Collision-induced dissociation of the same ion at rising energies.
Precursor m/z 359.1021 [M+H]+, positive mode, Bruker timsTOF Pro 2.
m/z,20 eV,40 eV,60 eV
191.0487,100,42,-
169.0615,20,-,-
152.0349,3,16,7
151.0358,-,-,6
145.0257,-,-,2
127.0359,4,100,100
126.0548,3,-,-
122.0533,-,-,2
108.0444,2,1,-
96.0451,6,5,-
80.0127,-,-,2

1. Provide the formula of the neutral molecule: C16H14F4N2O3
2. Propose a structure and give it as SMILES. O=C(NC(CC(F)(F)F)c1ccc(F)cc1)c1noc2c1COCC2
3. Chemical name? N-[3,3,3-trifluoro-1-(4-fluorophenyl)propyl]-4H,6H,7H-pyrano[3,4-d][1,2]oxazole-3-carboxamide
